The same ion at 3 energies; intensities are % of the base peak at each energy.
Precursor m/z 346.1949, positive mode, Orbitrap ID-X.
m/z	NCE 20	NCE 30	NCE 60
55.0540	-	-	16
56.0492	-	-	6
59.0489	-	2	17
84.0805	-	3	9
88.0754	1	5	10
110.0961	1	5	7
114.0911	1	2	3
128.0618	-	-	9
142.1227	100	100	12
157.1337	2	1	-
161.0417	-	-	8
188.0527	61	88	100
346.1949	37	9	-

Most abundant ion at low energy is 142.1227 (C8H16NO+); at high energy it is 188.0527 (C11H10NS+).
adduct	[M+H]+
formula	C19H27N3OS
smiles	C(COC)N1CCC(NCc2ccc(-c3scnc3C)cc2)CC1
